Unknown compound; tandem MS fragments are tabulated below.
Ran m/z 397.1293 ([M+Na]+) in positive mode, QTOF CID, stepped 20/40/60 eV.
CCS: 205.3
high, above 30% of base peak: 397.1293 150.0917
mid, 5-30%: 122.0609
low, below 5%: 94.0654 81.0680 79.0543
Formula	C20H23ClN2O3
Rdbe	10
Name	(3S,4R)-4-(4-chlorophenyl)-1-(1-ethyl-2,5-dimethyl-1H-pyrrole-3-carbonyl)pyrrolidine-3-carboxylic acid
Smiles	CCn1c(C)cc(C(=O)N2CC(C(=O)O)C(c3ccc(Cl)cc3)C2)c1C
